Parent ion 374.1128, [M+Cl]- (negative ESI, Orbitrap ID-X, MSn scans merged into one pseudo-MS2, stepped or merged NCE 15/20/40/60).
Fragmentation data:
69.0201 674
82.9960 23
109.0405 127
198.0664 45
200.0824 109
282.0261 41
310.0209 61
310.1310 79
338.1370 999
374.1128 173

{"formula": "C16H17N7O2", "smiles": "Cn1ccnc1C(=O)c1cccc(NC(=O)CCCn2cnnn2)c1"}
